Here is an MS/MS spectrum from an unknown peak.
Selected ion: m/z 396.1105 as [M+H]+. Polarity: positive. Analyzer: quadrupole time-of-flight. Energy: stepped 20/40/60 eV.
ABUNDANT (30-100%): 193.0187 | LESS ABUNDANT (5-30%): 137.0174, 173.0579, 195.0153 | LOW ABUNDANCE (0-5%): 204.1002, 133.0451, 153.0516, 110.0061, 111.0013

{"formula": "C17H16F3N5OS", "smiles": "CC(c1cccc(C(F)(F)F)c1)N(C)C(=O)Nc1c[nH]nc1-c1nccs1"}
